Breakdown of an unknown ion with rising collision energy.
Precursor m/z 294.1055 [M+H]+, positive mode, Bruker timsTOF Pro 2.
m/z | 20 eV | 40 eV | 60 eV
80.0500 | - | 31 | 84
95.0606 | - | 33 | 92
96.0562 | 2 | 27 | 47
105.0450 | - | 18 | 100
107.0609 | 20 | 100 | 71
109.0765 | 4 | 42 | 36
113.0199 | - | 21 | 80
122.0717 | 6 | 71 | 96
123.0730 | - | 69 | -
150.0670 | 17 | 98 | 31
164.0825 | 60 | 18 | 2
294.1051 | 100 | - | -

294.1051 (C14H14F2N3O2+) is most intense at low collision energy but is overtaken by 105.0450 (C6H5N2+) at high collision energy.
Question: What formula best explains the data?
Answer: C14H13F2N3O2
Question: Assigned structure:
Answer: O=C(COc1ccc(F)c(F)c1)Nc1n[nH]cc1C1CC1
